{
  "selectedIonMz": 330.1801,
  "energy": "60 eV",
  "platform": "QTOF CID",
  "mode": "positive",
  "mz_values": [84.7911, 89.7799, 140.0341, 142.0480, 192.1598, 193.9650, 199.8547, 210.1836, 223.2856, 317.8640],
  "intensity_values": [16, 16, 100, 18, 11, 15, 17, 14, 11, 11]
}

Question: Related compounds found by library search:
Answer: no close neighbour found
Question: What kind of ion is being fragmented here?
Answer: [M+H]+
Question: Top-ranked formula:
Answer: C18H23N3O3
Question: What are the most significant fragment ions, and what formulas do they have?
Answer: 142.0480 C6H8NO3+; 140.0341 C6H6NO3+
Question: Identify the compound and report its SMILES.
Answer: CN1C(=O)COC(C(=O)N2CCC(C3CC3)C2)C1c1cccnc1
Question: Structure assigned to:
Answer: rac-(5R,6S)-6-(3-cyclopropylpyrrolidine-1-carbonyl)-4-methyl-5-(pyridin-3-yl)morpholin-3-one
